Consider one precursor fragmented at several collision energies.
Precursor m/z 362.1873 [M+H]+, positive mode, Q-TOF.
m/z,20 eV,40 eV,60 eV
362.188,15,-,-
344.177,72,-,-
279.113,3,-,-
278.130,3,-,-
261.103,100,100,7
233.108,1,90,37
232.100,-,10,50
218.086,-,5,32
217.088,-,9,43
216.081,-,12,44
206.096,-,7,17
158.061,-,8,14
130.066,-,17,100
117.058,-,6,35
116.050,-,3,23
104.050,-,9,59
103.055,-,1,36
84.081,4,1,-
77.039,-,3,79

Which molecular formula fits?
C22H23N3O2
Which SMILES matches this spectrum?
Cc1ccccc1-c1nn(-c2ccccc2)cc1C(=O)NCC1(CO)CC1
